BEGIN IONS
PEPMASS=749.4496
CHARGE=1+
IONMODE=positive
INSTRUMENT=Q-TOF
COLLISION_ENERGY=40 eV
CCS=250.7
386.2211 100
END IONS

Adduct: [2M+Na]+
Chemical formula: C23H29N3O
Precursor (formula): C46H58N6NaO2+
Major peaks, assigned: 386.2211 C23H29N3NaO+
